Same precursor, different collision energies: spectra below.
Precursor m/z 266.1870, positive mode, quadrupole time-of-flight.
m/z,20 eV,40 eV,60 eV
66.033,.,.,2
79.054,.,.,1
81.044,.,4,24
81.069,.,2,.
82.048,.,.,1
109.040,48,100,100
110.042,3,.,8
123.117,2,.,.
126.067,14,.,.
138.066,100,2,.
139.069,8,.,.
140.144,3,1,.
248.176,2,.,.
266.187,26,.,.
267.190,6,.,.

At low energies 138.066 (C6H8N3O+) dominates the spectrum; 109.040 (C5H5N2O+) does so at high energies.
Precursor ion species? [M+H]+
Neutral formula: C14H23N3O2
Assigned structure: Cc1nc(C(=O)NCC2CCOC2C(C)(C)C)c[nH]1
Molecule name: N-{[(2S,3R)-2-tert-butyloxolan-3-yl]methyl}-2-methyl-1H-imidazole-4-carboxamide
